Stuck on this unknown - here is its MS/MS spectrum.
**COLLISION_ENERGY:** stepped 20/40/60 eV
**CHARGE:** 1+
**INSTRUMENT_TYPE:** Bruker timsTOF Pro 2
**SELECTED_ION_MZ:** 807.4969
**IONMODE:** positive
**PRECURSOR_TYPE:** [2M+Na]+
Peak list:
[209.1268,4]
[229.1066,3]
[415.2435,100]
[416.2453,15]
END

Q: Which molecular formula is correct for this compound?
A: C19H32N6O3
Q: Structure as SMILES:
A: CC(C)c1nnc2n1CC(NC(=O)N1CCCC(O)(CC(=O)N(C)C)C1)CC2
